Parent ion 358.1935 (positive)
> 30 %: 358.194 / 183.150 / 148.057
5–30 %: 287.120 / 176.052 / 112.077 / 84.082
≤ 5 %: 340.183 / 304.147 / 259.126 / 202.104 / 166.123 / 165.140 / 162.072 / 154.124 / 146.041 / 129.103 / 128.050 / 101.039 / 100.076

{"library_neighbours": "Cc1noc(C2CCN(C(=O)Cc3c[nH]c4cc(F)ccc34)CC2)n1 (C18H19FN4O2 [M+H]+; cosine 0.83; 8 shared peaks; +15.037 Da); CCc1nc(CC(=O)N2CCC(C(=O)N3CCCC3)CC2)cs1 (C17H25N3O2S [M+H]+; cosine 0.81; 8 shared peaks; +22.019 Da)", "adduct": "[M+H]+", "formula": "C20H24FN3O2", "fragments": "340.183 C20H23FN3O+; 287.120 C16H16FN2O2+; 259.126 C15H16FN2O+; 183.150 C10H19N2O+; 176.052 C10H7FNO+; 148.057 C9H7FN+; 112.077 C6H10NO+; 84.082 C5H10N+", "neutral_losses": "H2O (water) to 340.183", "rdbe": "10", "smiles": "O=C(NCC1CC1)C1CCCN(C(=O)Cc2c[nH]c3ccc(F)cc23)C1", "instrument": "Bruker timsTOF Pro 2", "collision_energy": "20/40/60 eV combined", "ccs": "181.3"}
